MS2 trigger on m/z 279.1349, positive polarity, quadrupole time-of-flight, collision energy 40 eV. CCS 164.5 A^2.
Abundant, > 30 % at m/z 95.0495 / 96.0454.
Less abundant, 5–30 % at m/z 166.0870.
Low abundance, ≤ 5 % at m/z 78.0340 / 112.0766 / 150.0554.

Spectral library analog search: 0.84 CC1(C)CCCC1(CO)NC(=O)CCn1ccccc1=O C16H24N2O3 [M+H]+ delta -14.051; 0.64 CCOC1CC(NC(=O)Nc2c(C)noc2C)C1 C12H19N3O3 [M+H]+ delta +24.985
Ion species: [M+H]+
Molecular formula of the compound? C14H18N2O4
Looking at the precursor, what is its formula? C14H19N2O4+
What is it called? rac-(1R,2S)-2-[3-(2-oxo-1,2-dihydropyridin-1-yl)propanamido]cyclopentane-1-carboxylic acid
SMILES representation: O=C(CCn1ccccc1=O)NC1CCCC1C(=O)O
